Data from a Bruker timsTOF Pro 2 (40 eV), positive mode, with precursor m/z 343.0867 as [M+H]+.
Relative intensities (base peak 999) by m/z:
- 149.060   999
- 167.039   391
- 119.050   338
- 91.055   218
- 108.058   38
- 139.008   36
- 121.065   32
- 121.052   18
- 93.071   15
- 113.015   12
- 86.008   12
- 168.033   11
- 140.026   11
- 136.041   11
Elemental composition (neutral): C16H14N4O3S. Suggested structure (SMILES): CC(C(=O)Nc1nc2n(c1C#N)CCS2)c1ccc2c(c1)OCO2.
